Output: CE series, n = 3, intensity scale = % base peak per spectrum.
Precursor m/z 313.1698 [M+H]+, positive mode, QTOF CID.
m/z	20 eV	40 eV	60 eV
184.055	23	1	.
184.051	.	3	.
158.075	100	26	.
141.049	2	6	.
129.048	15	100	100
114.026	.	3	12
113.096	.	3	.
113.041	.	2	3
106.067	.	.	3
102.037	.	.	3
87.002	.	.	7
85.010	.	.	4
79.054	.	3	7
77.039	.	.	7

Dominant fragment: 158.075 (C6H12N3S+) at low energy, 129.048 (C5H9N2S+) at high energy.
Assigned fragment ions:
184.055 C7H10N3OS+; 158.075 C6H12N3S+; 129.048 C5H9N2S+; 114.026 C4H6N2S+
Empirical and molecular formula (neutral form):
C14H24N4O2S
SMILES:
O1CCC(C(C)NC(=O)NCc2nnc(C(C)C)s2)CC1
